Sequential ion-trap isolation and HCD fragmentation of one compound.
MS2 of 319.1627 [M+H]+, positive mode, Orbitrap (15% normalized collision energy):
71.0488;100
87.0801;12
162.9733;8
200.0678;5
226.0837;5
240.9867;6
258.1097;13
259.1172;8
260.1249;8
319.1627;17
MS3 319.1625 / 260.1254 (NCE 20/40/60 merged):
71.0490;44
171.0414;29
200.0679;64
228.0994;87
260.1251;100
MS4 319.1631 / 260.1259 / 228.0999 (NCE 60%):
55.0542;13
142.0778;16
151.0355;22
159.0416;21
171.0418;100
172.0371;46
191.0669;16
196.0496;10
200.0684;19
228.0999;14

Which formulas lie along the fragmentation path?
C15H22F3N2O2+, minus C2H5NO gives C13H17F3NO+, minus CH4O gives C12H13F3N+
{"formula": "C15H21F3N2O2", "class": "Trifluoromethylbenzenes", "smiles": "COCCCCC(=NOCCN)c1ccc(C(F)(F)F)cc1", "name": "fluvoxamine"}
